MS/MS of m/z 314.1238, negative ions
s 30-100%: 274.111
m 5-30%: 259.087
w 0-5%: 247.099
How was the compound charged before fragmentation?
[M-H]-
Possible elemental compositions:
C13H16F3N5O (+1.2 ppm), C12H27Cl2N3S (+2.5 ppm), C9H18N9O2P (-3.3 ppm), C12H20F3NO5 (+5.5 ppm); 37 CHNOPSFCl formulas within 10 ppm
Chemical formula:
C13H16F3N5O
Top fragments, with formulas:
274.111 C13H13FN5O-, 259.087 C12H10FN5O-
Substructures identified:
amide, pyrazole, trifluoromethyl
What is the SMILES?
Cc1cc(C(=O)NC(c2c(C)nn(C)c2C)C(F)(F)F)[nH]n1
MS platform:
Bruker timsTOF Pro 2
CE:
20 eV
Collision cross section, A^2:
179.4
